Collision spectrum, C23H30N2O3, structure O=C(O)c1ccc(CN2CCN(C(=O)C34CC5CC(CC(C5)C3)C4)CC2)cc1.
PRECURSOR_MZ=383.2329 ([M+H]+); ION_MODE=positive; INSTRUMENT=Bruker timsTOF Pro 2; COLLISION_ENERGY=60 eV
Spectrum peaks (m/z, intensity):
(77.0392,34) [C6H5+]
(79.0546,87) [C6H7+]
(81.0704,25) [C6H9+]
(91.0547,22) [C7H7+]
(93.0704,129) [C7H9+]
(107.0861,119) [C8H11+]
(135.1177,1000) [C10H15+]
CCS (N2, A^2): 204.2
